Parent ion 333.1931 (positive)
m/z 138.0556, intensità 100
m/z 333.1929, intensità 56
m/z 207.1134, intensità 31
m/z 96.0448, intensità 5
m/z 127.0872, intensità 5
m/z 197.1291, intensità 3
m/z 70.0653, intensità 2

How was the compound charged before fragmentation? [M+H]+. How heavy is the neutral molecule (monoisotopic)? 332.1848. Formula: C17H24N4O3. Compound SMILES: C(C)c1noc(C)c1C(=O)N1CCCC1c1c(C)nn(C)c1OC. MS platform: Bruker timsTOF Pro 2. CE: 20 eV. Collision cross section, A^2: 180.8.
